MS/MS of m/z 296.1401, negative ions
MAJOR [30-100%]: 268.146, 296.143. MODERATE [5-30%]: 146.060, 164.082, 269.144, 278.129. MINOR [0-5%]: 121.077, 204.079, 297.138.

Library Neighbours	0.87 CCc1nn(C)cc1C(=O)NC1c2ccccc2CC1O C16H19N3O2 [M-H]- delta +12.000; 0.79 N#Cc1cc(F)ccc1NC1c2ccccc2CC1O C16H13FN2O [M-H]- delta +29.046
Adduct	[M-H]-
Candidate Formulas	C17H19N3O2 (-1.2 ppm), C11H25Cl2N5 (-4.5 ppm), C15H24NO3P (-6.7 ppm), C16H24ClNO2 (-7.3 ppm), C11H21F2N3O4 (-8.9 ppm); 22 CHNOPSFCl formulas within 10 ppm
Formula	C17H19N3O2
Fragments	278.129 C17H16N3O-, 268.146 C16H18N3O-, 164.082 C8H10N3O-, 146.060 C9H8NO-
Rdbe	10
Smiles	Cn1cc(C(=O)NC2c3ccccc3CC2O)c(C2CC2)n1
Instrument	Bruker timsTOF Pro 2
Collision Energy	20/40 eV combined
Ccs	177.9
